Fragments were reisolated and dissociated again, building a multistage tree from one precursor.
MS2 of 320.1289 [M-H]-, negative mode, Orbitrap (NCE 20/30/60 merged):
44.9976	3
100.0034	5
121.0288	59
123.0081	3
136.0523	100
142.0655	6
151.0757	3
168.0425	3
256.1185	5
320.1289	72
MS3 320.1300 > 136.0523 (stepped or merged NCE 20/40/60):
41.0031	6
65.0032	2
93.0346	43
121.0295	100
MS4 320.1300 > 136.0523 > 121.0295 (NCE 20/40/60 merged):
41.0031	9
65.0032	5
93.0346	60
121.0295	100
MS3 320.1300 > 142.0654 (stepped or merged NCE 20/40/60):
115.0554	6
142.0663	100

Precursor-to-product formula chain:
C20H18NO3- -(C12H10NO)-> C8H8O2- -(CH3)-> C7H5O2-
C20H18NO3- -(C10H10O3)-> C10H8N-
1. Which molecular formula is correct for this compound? C20H19NO3
2. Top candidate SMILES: COc1ccc(CC(=O)Nc2cccc3ccccc23)cc1OC
3. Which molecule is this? 2-(3,4-dimethoxyphenyl)-N-naphthalen-1-ylacetamide
